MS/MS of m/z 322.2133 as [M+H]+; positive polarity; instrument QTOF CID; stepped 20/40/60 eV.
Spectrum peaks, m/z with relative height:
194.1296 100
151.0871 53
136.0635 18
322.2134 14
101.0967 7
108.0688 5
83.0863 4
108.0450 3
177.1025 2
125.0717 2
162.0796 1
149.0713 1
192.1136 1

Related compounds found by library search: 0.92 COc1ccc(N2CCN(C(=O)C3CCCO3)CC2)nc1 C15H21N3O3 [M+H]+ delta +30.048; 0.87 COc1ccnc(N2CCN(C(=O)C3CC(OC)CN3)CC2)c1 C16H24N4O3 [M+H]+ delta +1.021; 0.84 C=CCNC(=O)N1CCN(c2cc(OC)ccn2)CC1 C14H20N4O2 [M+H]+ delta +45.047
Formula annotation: C17H27N3O3
Product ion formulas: 194.1296 C10H16N3O+, 151.0871 C8H11N2O+, 136.0635 C7H8N2O+, 108.0688 C6H8N2+, 101.0967 C6H13O+, 83.0863 C6H11+
What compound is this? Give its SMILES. CCC(CC)(CO)C(=O)N1CCN(c2ccc(OC)cn2)CC1
